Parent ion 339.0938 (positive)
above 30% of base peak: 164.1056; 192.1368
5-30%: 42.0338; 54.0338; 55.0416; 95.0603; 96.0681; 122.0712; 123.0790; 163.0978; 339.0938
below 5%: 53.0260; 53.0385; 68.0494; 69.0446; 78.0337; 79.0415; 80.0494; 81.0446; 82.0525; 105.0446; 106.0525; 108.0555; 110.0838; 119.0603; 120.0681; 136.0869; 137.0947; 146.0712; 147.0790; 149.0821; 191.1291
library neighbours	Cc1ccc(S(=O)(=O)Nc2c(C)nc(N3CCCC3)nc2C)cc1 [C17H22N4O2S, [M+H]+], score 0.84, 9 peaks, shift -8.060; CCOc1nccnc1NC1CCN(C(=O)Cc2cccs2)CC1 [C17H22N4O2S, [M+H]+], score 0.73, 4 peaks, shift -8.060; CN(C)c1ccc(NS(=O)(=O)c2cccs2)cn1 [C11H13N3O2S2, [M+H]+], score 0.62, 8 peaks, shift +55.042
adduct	[M+H]+
neutral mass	338.0871
formula	C14H18N4O2S2
fragments	192.1368 C10H16N4+; 164.1056 C8H12N4+; 163.0978 C8H11N4+
rdbe	8
smiles	C1CCCN1c1nc(C)c(NS(=O)(=O)c2cccs2)c(C)n1
instrument	Orbitrap ID-X, MSn scans merged into one pseudo-MS2
collision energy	stepped or merged NCE 20/40/45/60
